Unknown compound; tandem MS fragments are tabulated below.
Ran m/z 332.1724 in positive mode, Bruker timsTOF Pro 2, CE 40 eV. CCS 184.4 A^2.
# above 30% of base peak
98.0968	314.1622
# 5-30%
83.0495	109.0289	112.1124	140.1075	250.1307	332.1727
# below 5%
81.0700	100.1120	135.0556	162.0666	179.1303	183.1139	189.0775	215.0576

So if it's [M+H]+, the molecule itself is 332.1724 - 1.0073 = 331.1651 Da.
Formula: C16H21N5O3, +2.1 ppm, RDBE 9 (one of 35 candidates at 10 ppm).
Peak-by-peak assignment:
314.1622 C16H20N5O2+, loss of water (H2O)
250.1307 C11H16N5O2+, loss of C5H6O
112.1124 C7H14N+, loss of C9H8N4O3
109.0289 C6H5O2+, loss of C10H17N5O
98.0968 C6H12N+, loss of C10H10N4O3
Match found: C16H21N5O3 / Cc1ccoc1C(=O)Nc1ncn(CC(=O)N2CCCCCC2)n1
